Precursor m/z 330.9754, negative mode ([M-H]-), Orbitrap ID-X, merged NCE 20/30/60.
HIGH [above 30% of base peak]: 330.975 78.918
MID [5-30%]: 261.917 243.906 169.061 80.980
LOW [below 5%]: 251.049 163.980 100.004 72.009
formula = C11H13BrN2O3S
fragments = 251.049 C11H11N2O3S-, 243.906 C7H3BrNO2S-, 169.061 C7H9N2O3-, 163.980 C7H2NO2S-, 80.980 C4HS-, 78.918 Br-
rdbe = 6
smiles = O=C(NCC(=O)N1CCOCC1)c1csc(Br)c1
